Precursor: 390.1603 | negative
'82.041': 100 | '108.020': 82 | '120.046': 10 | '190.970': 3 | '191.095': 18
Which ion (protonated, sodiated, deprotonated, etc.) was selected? [M+HCOO]-
Neutral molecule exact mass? 345.1623
Which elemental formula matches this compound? C17H23N5OS
Main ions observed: 191.095 C9H11N4O-; 108.020 C4H2N3O-; 82.041 C3H4N3-
What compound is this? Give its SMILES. CSC1(CNC(=O)Nc2ccn(CCc3ccncc3)n2)CCC1
Which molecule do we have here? 3-{[1-(methylsulfanyl)cyclobutyl]methyl}-1-{1-[2-(pyridin-4-yl)ethyl]-1H-pyrazol-3-yl}urea
MS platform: Bruker timsTOF Pro 2
Which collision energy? 40 eV
CCS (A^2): 201.9
